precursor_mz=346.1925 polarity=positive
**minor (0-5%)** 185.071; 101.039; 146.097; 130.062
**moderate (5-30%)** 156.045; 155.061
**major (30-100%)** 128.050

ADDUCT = [M+H]+
CANDIDATE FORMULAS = C20H28NO2P (-1.6 ppm), C11H28FN5O4S (+1.8 ppm), C22H23N3O (+3.2 ppm), C14H30F2NO4P (-8.2 ppm); 36 CHNOPSFCl formulas within 10 ppm
FORMULA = C22H23N3O
PRECURSOR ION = C22H24N3O+
FRAGMENTS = 156.045 C10H6NO+, 155.061 C10H7N2+, 128.050 C9H6N+
SMILES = c1cccc2ccc(C(=O)NCCCN3CCc4ccccc4C3)nc12
INSTRUMENT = Bruker timsTOF Pro 2
COLLISION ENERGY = 60 eV
CCS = 187.6
